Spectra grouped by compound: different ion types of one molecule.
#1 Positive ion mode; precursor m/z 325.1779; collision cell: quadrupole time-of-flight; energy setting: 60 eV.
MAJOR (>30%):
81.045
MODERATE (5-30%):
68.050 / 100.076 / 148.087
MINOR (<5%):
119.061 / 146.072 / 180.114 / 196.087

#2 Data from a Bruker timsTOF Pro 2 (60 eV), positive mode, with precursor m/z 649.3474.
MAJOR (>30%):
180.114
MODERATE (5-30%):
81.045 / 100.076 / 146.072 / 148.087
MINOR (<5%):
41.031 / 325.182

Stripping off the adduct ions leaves 324.1706 from 325.1779 as [M+H]+, 324.1701 from 649.3474 as [2M+H]+.
1. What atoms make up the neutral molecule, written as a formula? C17H20N6O
2. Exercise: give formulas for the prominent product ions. from the [M+H]+ precursor, 148.087 C8H10N3+, 146.072 C8H8N3+, 100.076 C5H10NO+, 81.045 C4H5N2+, 68.050 C4H6N+
3. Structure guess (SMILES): COC1CC(c2nc(-c3cccnc3)c[nH]2)N(Cc2ccn[nH]2)C1
4. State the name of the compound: 3-{2-[(2S,4R)-4-methoxy-1-[(1H-pyrazol-5-yl)methyl]pyrrolidin-2-yl]-1H-imidazol-4-yl}pyridine
